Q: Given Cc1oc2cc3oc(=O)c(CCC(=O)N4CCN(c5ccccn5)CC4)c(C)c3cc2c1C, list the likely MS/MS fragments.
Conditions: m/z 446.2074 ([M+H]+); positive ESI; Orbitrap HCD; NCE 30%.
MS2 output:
strong (>30%): 241.0862 [C15H13O3+] 283.0968 [C17H15O4+]
medium (5-30%): 242.0483 243.0516
weak (<5%): 110.0481 135.0442 255.1018 [C16H15O3+]
